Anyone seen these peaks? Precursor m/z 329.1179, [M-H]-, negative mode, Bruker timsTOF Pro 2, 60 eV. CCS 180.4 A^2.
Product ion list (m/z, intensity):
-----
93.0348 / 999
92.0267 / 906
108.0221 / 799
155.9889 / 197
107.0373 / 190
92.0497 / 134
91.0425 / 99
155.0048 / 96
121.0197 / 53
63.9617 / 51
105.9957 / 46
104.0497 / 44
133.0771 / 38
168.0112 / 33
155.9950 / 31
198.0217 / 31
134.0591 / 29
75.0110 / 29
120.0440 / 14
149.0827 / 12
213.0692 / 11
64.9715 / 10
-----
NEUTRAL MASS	330.1249
PRECURSOR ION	C14H21N2O5S-
FRAGMENTS	155.9889 C6H4O3S-, 155.0048 C6H5NO2S-, 121.0197 C3H7NO2S-, 105.9957 C2H4NO2S-, 104.0497 C7H6N-, 93.0348 C6H5O-, 92.0267 C6H4O-, 63.9617 O2S-
FORMULA	C14H22N2O5S
RDBE	5
GROUPS	amide; alcohol; sulfonamide; benzene ring
SMILES	CC(C)NS(=O)(=O)c1ccc(OCC(=O)NCCCO)cc1
NAME	N-(3-hydroxypropyl)-2-{4-[(propan-2-yl)sulfamoyl]phenoxy}acetamide
